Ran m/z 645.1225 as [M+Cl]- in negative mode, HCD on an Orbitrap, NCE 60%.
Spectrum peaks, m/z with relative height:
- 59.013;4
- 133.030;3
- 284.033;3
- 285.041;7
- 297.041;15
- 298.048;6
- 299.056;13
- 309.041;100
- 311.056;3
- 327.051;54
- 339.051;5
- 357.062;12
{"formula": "C27H30O16", "class": "Phenylpropanoids and polyketides > Flavonoids", "np_class": "Shikimates and Phenylpropanoids; Flavonoids", "groups": "phenol; alcohol; glycoside; benzene ring", "smiles": "O=c1cc(-c2ccc(O)c(O)c2)oc2c(C3OC(CO)C(O)C(O)C3OC3OC(CO)C(O)C(O)C3O)c(O)cc(O)c12", "name": "2''-O-beta-L-galactopyranosylorientin"}
